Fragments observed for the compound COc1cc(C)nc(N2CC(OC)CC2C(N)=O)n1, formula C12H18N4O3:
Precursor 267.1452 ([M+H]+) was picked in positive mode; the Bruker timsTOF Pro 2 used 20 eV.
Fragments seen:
strong (>30%): 222.125
medium (5-30%): 190.098 250.119 267.146
